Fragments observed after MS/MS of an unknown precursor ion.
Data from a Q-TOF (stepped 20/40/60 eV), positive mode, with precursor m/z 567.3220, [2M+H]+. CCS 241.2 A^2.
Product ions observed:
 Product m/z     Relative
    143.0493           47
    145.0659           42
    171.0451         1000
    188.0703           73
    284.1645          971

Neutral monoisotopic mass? 283.1572
Can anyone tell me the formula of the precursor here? C36H43N2O4+
What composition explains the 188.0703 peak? C11H10NO2+
What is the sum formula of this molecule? C18H21NO2
Calculate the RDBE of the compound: 9
Substructure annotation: amide; phenol; benzene ring
Elucidated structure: CC(C)(CNC(=O)c1cccc2cc(O)ccc12)C1CC1
